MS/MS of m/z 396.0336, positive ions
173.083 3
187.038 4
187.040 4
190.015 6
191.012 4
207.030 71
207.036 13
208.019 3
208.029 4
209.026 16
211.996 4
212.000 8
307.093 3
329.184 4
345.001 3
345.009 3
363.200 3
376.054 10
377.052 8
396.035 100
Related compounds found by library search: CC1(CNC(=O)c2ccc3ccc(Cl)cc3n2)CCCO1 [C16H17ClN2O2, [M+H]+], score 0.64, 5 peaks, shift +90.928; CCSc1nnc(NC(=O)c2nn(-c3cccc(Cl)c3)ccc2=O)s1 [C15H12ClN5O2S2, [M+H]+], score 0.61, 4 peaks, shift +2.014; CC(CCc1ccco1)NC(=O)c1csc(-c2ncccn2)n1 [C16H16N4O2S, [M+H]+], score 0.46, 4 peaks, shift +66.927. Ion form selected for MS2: [M+Na]+. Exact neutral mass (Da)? 373.0441. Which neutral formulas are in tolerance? C15H11ClF3N3O3 (+0.7 ppm), C14H3F4N9 (-1.0 ppm), C19H8FN5OS (+2.7 ppm), C13H8ClF4N7 (-5.9 ppm); 161 CHNOPSFCl formulas within 10 ppm. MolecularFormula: C15H11ClF3N3O3. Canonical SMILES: CNC(=O)c1cc(NC(=O)c2ccc(C(F)(F)F)[nH]c2=O)ccc1Cl. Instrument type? Bruker timsTOF Pro 2. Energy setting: 20 eV. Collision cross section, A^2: 187.6.
